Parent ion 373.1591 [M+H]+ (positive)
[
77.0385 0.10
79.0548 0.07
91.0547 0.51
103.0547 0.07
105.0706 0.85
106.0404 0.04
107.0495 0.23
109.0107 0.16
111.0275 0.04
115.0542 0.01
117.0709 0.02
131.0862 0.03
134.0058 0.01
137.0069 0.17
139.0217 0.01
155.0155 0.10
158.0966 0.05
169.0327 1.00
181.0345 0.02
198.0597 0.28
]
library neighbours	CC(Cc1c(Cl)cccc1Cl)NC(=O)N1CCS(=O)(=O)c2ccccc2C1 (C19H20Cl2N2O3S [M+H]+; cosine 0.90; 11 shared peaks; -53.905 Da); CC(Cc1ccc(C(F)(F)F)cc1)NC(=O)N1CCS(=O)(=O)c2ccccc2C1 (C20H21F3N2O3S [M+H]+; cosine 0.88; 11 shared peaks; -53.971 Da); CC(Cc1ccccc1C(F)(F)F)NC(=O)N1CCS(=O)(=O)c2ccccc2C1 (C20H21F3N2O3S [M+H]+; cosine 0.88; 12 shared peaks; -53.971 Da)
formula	C20H24N2O3S
fragments	198.0597 C9H12NO2S+, 169.0327 C8H9O2S+, 155.0155 C7H7O2S+, 137.0069 C7H5OS+, 109.0107 C6H5S+, 105.0706 C8H9+, 91.0547 C7H7+, 77.0385 C6H5+
smiles	Cc1ccccc1CC(C)NC(=O)N1CCS(=O)(=O)c2ccccc2C1
instrument	Bruker timsTOF Pro 2
collision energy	60 eV
ccs	179.1
